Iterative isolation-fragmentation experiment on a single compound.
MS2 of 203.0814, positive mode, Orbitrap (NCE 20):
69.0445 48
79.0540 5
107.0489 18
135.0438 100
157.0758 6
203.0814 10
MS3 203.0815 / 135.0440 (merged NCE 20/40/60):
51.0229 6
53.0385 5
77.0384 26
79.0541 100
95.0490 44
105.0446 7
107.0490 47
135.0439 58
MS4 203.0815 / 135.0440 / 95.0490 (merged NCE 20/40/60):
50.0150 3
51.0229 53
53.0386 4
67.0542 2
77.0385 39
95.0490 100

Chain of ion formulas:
C11H11N2O2+, minus C3H4N2 gives C8H7O2+, minus C2O gives C6H7O+
Adduct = [M+H]+
Formula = C11H10N2O2
Smiles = O=C(O)C(c1ccccc1)n1cccn1
